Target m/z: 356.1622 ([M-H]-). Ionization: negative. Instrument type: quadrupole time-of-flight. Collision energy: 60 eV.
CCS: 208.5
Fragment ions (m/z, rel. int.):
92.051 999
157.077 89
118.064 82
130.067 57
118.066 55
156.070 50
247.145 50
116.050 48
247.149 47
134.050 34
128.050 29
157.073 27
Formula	C19H23N3O4
Smiles	Cc1c(C(=O)O)cnn1-c1ccc(C(=O)NC(C)C2CCOCC2)cc1
